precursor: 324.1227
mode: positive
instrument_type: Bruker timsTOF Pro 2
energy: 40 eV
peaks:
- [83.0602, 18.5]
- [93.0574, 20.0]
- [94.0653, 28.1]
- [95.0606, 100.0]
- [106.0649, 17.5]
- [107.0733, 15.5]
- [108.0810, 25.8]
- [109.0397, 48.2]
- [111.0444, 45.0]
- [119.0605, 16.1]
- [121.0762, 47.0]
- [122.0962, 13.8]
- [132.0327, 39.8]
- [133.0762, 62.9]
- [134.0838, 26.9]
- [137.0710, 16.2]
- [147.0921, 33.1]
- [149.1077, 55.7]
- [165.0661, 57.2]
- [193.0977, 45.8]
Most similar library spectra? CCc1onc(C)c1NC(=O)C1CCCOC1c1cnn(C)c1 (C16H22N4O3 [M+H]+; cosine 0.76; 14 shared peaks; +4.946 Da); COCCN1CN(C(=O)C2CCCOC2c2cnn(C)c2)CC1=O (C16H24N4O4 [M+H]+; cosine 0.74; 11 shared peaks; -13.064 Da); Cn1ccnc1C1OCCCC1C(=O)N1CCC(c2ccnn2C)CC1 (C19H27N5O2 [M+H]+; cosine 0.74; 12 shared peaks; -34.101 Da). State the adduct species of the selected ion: [M+H]+. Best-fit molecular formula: C14H18ClN5O2. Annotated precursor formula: C14H19ClN5O2+. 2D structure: Cc1n[nH]c(NC(=O)C2CCCOC2c2ccnn2C)c1Cl.
